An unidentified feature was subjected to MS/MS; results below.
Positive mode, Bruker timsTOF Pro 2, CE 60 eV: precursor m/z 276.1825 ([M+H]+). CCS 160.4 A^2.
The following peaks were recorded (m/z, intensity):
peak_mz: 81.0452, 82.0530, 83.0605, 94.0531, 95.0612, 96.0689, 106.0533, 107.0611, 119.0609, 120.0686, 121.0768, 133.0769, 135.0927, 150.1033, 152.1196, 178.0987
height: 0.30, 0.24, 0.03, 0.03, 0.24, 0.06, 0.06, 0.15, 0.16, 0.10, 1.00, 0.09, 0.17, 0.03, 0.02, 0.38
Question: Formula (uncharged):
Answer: C14H21N5O
Question: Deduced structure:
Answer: CC(C)(C#N)CNC(=O)NCC1CCc2nccn2C1
Question: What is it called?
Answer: 3-(2-cyano-2,2-dimethylethyl)-1-({5H,6H,7H,8H-imidazo[1,2-a]pyridin-6-yl}methyl)urea
